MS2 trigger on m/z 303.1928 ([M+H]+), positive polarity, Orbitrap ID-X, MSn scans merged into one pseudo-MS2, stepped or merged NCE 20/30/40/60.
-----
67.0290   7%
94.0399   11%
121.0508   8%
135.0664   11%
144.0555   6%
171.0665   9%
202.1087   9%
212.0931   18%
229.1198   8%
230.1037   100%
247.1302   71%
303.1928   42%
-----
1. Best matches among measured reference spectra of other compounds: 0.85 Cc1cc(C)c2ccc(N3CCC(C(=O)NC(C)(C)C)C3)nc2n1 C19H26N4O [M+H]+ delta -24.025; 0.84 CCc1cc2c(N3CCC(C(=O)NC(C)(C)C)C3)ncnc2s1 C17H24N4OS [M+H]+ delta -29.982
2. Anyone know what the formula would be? C15H22N6O
3. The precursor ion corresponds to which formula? C15H23N6O+
4. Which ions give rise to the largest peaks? 247.1302 C11H15N6O+; 230.1037 C11H12N5O+; 212.0931 C11H10N5+; 171.0665 C9H7N4+; 135.0664 C6H7N4+
5. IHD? 8
6. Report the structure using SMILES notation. C1CC(C(=O)NC(C)(C)C)CN1c1nccn2c(C)nnc12
7. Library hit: N-tert-butyl-1-{3-methyl-[1,2,4]triazolo[4,3-a]pyrazin-8-yl}pyrrolidine-3-carboxamide
